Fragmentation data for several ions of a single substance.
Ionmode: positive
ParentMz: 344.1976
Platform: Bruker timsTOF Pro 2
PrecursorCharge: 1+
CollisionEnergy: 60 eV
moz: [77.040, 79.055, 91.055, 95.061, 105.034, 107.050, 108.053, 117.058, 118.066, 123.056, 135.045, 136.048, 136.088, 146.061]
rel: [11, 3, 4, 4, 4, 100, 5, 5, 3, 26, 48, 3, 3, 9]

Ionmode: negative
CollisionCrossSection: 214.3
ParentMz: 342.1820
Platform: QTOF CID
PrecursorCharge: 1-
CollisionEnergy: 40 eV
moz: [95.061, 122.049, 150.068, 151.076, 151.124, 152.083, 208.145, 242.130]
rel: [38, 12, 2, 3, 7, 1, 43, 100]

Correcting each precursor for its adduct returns 343.1903 from 344.1976 as [M+H]+; 343.1893 from 342.1820 as [M-H]-.
Formula	C19H25N3O3
Fragments	from the [M-H]- precursor, 242.130 C14H16N3O-, 208.145 C11H18N3O-, 151.124 C9H15N2-, 122.049 C6H6N2O-, 95.061 C5H7N2-
Smiles	CCc1c(C(=O)N(C)Cc2ccc(C(=O)O)cc2)cnn1C(C)(C)C
Name	4-{[1-(1-tert-butyl-5-ethyl-1H-pyrazol-4-yl)-N-methylformamido]methyl}benzoic acid
